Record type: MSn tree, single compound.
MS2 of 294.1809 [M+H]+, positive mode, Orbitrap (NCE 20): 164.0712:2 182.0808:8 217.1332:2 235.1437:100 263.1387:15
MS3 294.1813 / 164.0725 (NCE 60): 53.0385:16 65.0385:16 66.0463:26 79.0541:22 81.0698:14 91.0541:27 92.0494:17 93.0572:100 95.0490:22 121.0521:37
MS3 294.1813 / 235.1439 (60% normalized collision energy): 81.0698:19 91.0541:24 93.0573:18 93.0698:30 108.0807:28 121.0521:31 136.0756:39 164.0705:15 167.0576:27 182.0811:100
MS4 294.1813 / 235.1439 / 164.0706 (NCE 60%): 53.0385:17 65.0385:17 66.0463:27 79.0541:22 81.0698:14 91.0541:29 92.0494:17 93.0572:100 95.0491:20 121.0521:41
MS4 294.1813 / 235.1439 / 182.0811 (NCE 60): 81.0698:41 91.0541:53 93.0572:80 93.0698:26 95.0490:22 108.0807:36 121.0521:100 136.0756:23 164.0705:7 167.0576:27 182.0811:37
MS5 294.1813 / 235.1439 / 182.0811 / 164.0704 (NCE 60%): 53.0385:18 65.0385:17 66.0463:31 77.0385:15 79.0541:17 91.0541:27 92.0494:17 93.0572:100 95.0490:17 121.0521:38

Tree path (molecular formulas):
C15H24N3O3+, minus C2H5NO gives C13H19N2O2+, minus C4H9N gives C9H10NO2+
So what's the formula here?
C15H23N3O3
Molecular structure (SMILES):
CNC(=O)C(NC(=O)c1ccc(C(C)C)[nH]c1=O)C(C)C
